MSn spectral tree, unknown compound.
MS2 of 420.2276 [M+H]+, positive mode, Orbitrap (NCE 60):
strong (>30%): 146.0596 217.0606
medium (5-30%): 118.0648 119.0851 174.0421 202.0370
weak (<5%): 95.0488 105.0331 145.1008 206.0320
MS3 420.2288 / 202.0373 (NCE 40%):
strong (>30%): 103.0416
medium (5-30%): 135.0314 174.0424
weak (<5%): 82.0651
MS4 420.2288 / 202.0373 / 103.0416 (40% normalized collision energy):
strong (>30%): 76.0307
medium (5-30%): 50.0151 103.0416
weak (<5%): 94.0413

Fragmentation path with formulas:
C25H30N3O3+, minus C15H24N gives C10H6N2O3+, minus C3HNO3 gives C7H5N+
1. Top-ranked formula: C25H29N3O3
2. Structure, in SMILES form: Cc1ccc(CC2CCN(C(=O)c3ccc(C4(C)NC(=O)NC4=O)cc3)CC2)cc1C
